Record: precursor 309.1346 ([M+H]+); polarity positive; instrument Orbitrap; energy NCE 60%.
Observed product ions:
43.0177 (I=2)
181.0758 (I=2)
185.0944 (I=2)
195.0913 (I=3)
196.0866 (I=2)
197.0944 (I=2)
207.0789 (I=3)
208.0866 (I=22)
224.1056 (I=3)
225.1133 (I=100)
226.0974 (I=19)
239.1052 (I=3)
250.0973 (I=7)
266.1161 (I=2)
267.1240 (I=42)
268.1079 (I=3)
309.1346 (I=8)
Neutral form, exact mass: 308.1273
Which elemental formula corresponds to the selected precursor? C17H17N4O2+
Identify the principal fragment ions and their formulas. 267.1240 C15H15N4O+, 250.0973 C15H12N3O+, 225.1133 C13H13N4+, 208.0866 C13H10N3+
Looking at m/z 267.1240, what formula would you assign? C15H15N4O+
Neutral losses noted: C2H2O (ketene) to 267.1240
Determine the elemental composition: C17H16N4O2
Rings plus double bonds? 12
Contained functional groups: amide, benzene ring, imidazole
Enter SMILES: CC(=O)Nc1cc(NC(C)=O)cc(-c2nc3ccccc3[nH]2)c1
